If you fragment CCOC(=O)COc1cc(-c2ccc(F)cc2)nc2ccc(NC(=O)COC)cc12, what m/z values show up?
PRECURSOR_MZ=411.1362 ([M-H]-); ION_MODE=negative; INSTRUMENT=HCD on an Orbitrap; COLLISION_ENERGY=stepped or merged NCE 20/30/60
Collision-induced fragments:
big peaks [> 30 %]	279.0575
mid-size peaks [5–30 %]	189.0665 / 324.0919 / 411.1375
small peaks [≤ 5 %]	41.9980 / 128.0498 / 293.0729
